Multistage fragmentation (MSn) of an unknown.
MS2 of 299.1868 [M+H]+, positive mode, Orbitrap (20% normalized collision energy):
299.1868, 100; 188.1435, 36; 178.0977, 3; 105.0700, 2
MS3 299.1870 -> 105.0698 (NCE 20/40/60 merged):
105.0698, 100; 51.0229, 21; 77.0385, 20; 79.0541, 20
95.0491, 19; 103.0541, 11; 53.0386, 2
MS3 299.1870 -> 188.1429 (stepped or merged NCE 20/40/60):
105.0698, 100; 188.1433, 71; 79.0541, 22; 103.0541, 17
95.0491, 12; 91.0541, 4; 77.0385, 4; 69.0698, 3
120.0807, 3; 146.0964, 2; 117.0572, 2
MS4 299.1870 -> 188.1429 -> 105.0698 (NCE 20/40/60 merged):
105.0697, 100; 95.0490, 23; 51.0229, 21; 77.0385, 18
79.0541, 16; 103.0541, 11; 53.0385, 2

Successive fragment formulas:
C17H23N4O+ -(C9H14N4O)-> C8H9+
C17H23N4O+ -(C4H5N3O)-> C13H18N+ -(C5H9N)-> C8H9+
What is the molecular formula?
C17H22N4O
SMILES:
O=C(NC1CCN(CCc2ccccc2)CC1)c1ccn[nH]1
